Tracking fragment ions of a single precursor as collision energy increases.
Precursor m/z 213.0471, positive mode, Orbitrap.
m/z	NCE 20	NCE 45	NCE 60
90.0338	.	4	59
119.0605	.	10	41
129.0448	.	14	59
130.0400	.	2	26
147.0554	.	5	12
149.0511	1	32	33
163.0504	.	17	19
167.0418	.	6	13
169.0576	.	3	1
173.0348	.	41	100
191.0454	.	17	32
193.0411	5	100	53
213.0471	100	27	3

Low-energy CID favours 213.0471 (C9H7F2N2O2+), whereas high-energy CID favours 173.0348 (C9H5N2O2+).
Adduct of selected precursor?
[M+H]+
Main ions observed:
193.0411 C9H6FN2O2+; 173.0348 C9H5N2O2+; 167.0418 C8H5F2N2+; 163.0504 C8H7N2O2+; 149.0511 C8H6FN2+; 147.0554 C8H7N2O+; 129.0448 C8H5N2+; 119.0605 C7H7N2+
Determine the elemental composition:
C9H6F2N2O2
Resolved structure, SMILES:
C(F)(F)c1nc2ccc(C(=O)O)cc2[nH]1
